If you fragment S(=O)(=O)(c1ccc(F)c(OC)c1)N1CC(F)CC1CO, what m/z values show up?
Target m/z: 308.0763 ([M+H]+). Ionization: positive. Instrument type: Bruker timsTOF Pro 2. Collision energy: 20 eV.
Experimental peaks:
- abundant [above 30% of base peak]: 125.040 [C7H6FO+], 189.002 [C7H6FO3S+], 290.066 [C12H14F2NO3S+]
- less abundant [5-30%]: 82.066 [C5H8N+], 102.072 [C5H9FN+], 153.046 [C4H11NO3S+], 270.061, 308.077 [C12H16F2NO4S+]
Collision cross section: 161.2
